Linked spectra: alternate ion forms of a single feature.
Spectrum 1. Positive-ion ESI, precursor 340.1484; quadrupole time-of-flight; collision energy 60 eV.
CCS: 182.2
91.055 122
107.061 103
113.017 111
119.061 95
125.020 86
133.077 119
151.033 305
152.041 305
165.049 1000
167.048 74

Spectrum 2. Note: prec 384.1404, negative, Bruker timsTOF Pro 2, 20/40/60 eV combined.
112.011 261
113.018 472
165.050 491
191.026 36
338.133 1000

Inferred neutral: 339.1411 from 340.1484 as [M+H]+; 339.1422 from 384.1404 as [M+HCOO]-
Q: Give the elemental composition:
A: C19H21N3OS
Q: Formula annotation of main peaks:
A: from the [M+HCOO]- precursor, 338.133 C19H20N3OS-, 165.050 C8H9N2S-
Q: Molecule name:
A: 3-{6-methylimidazo[2,1-b][1,3]thiazol-3-yl}-N-[2-(2-methylphenyl)cyclopropyl]propanamide
Q: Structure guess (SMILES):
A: Cc1cn2c(CCC(=O)NC3CC3c3ccccc3C)csc2n1
